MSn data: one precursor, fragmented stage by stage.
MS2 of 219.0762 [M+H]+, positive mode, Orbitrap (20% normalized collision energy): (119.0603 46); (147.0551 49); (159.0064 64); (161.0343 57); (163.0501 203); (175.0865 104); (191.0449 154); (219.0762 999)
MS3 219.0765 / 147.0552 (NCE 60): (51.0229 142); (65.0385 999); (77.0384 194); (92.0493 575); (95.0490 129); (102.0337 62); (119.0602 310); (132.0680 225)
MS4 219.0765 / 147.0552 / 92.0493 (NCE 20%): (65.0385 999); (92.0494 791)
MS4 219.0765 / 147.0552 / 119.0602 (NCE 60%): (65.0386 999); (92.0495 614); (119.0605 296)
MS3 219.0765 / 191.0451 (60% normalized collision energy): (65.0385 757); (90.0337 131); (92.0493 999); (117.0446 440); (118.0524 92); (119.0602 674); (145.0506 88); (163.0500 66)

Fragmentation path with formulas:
C11H11N2O3+, minus C3H4O2 gives C8H7N2O+, minus C2HNO gives C6H6N+
C11H11N2O3+, minus C3H4O2 gives C8H7N2O+, minus CO gives C7H7N2+
C11H11N2O3+, minus C2H4 gives C9H7N2O3+
FORMULA	C11H10N2O3
SMILES	O=C(O)c1ccc2[nH]c(=O)n(C3CC3)c2c1
